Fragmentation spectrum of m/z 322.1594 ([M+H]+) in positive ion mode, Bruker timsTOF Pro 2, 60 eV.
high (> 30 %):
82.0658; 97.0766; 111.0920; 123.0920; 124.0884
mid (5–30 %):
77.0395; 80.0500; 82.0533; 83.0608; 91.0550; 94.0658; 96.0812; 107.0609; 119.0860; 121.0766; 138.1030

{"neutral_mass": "321.1511", "precursor_ion": "C16H24N3O2S+", "fragments": "124.0884 C6H10N3+, 123.0920 C7H11N2+, 111.0920 C6H11N2+, 97.0766 C5H9N2+, 80.0500 C5H6N+", "diagnostic_ions": "77.0395 = phenyl", "formula": "C16H23N3O2S", "rdbe": "7", "groups": "sulfonamide, benzene ring, pyrazole", "smiles": "Cc1cc(C)c(S(=O)(=O)NCc2c(C)nn(C)c2C)c(C)c1", "name": "2,4,6-trimethyl-N-[(1,3,5-trimethyl-1H-pyrazol-4-yl)methyl]benzene-1-sulfonamide"}
